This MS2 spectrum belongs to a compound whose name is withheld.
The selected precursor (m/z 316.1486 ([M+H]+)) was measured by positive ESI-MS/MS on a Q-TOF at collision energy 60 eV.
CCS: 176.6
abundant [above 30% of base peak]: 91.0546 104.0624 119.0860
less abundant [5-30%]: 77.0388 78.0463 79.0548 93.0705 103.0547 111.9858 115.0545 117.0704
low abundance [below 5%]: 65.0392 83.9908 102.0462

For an [M+H]+ ion, the uncharged species has mass 316.1486 - 1.0073 = 315.1413 Da.
35 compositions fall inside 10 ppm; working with C17H21N3OS (+2.5 ppm; RDBE 9).
My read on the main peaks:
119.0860 C9H11+, loss of C8H11N3OS
117.0704 C9H9+, loss of C8H13N3OS
104.0624 C8H8+, loss of C9H14N3OS
103.0547 C8H7+, loss of C9H15N3OS
91.0546 C7H7+, loss of C10H15N3OS; benzyl/tropylium
It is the C17H21N3OS compound drawn as CCc1ccc(CN(C(=O)c2csc(CN)n2)C2CC2)cc1.
